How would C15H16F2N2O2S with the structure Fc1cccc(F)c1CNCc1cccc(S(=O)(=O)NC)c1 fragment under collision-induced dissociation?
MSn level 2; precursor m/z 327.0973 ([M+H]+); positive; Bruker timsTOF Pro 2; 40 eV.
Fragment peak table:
strong (>30%): 91.0554 127.0360
medium (5-30%): 155.0167
weak (<5%): 101.0208 142.0467 184.0432
Ion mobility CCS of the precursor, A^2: 175.6
